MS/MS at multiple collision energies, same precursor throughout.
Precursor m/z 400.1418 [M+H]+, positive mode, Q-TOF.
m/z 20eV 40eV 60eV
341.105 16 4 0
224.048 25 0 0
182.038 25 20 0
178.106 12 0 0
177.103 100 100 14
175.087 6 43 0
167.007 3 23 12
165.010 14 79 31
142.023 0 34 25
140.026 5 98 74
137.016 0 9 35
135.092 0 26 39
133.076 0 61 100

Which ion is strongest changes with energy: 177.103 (C10H13N2O+) at the low end, 133.076 (C8H9N2+) at the high end.
Formula: C21H22ClN3O3
Smiles: CC(=O)NC(CC(=O)Nc1ccc2c(c1)CCN2C(C)=O)c1ccc(Cl)cc1
